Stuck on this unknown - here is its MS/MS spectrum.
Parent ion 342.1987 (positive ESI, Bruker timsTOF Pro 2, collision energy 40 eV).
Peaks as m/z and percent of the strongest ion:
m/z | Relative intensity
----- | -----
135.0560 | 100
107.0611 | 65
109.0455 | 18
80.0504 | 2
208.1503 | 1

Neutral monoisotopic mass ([M+H]+): 342.1987 - 1.0073 = 341.1914 Da
Of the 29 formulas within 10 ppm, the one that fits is C20H24FN3O (+3.2 ppm, RDBE 10).
Reading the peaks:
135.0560 C7H7N2O+, loss of C13H18FN
109.0455 C7H6F+, loss of C13H19N3O; fluorobenzyl
Observed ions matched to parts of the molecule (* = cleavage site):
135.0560 *C(=O)CCc1ccncn1
109.0455 *Cc1ccccc1F
Everything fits N-cyclohexyl-N-[(2-fluorophenyl)methyl]-3-(pyrimidin-4-yl)propanamide, C20H24FN3O, SMILES O=C(CCc1ccncn1)N(Cc1ccccc1F)C1CCCCC1.
